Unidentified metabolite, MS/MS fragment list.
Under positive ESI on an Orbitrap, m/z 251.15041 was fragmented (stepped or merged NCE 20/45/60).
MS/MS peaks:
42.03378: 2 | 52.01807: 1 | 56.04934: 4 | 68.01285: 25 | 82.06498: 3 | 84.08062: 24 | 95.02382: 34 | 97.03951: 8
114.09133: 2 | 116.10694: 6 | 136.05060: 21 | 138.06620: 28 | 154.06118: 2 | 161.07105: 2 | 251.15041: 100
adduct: [M+H]+
neutral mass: 250.1430
precursor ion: C12H19N4O2+
fragments: 138.06620 C6H8N3O+, 84.08062 C5H10N+, 68.01285 C3H2NO+
diagnostic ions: 84.08062 = tetrahydropyridinium (piperidine type)
formula: C12H18N4O2
rdbe: 6
smiles: COC1CCCN(C(=O)c2cnc(C)nc2N)C1
